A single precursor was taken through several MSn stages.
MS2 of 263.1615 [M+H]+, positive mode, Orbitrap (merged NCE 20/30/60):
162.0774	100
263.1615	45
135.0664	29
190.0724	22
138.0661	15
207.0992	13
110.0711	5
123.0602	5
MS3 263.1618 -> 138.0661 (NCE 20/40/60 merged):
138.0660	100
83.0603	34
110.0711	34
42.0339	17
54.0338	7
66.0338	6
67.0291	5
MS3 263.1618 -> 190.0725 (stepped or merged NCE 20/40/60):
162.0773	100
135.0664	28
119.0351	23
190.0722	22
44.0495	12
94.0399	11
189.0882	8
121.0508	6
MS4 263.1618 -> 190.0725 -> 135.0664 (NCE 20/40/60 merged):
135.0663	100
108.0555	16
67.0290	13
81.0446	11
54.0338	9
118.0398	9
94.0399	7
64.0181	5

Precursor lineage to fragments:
C12H19N6O+ -(C4H11N)-> C8H8N5O+ -(C2HNO)-> C6H7N4+
1. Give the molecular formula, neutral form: C12H18N6O
2. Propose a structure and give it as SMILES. CC(Nc1ncnc2nc[nH]c12)C(=O)NC(C)(C)C
